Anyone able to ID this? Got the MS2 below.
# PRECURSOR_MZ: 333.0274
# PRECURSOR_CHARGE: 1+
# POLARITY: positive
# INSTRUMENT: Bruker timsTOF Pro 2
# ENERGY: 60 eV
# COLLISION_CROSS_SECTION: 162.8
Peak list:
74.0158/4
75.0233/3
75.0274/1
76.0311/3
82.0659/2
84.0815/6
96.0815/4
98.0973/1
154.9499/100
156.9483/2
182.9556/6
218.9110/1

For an [M+H]+ ion, the uncharged species has mass 333.0274 - 1.0073 = 332.0201 Da.
Elemental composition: C12H17BrN2O2S, +2.1 ppm, RDBE 5.
Product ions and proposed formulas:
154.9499 C6H4Br+, loss of C6H14N2O2S
96.0815 C6H10N+, loss of C6H8BrNO2S
84.0815 C5H10N+, loss of C7H8BrNO2S; tetrahydropyridinium (piperidine type)
74.0158 C6H2+, loss of C6H16BrN2O2S
Rough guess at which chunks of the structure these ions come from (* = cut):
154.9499 *c1ccccc1Br
96.0815 *CC1CCCCN1*
74.0158 *c1ccccc1*
The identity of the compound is NCC1CCCCN1S(=O)(=O)c1ccccc1Br, formula C12H17BrN2O2S.
